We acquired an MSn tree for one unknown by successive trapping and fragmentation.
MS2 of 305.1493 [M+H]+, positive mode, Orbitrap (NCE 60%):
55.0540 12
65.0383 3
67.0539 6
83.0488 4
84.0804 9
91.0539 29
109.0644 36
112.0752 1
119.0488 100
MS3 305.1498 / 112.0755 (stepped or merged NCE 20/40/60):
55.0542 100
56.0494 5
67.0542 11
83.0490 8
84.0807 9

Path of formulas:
C16H21N2O4+, minus C10H11NO3 gives C6H10NO+
From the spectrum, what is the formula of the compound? C16H20N2O4
Translate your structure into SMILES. Cc1cccc(C(=O)NCC(=O)NCC2(C(=O)O)CCC2)c1
